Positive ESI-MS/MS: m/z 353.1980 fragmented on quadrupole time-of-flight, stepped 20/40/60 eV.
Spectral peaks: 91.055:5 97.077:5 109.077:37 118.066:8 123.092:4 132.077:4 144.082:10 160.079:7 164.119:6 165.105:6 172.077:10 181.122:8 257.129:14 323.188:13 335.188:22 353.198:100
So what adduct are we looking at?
[M+H]+
What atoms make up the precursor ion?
C20H25N4O2+
Major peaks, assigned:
335.188 C20H23N4O+; 323.188 C19H23N4O+; 257.129 C15H17N2O2+; 144.082 C10H10N+; 109.077 C6H9N2+
Annotation, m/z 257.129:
C15H17N2O2+
What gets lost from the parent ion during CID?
H2O (water) to 335.188, CH2O (formaldehyde) to 323.188
Give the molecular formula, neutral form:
C20H24N4O2
Annotated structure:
Cc1ccc(-c2cc(CNC3CCOC3c3cn(C)nc3C)on2)cc1
